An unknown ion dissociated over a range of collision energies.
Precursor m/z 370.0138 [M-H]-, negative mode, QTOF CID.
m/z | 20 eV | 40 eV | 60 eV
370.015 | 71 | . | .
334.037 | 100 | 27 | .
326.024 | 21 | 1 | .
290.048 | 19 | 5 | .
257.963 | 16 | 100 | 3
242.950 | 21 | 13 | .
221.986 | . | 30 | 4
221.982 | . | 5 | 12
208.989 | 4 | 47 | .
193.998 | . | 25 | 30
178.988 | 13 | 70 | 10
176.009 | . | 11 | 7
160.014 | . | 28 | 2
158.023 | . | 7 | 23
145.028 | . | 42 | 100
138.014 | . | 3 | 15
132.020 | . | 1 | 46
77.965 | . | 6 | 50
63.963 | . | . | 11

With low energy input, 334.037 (C13H11F3NO4S-) is the prominent product ion; with high energy input, 145.028 (C7H4F3-) is.
1. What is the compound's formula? C13H13ClF3NO4S
2. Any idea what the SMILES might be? C1(C(=O)O)CCN(S(=O)(=O)c2cc(C(F)(F)F)ccc2Cl)CC1
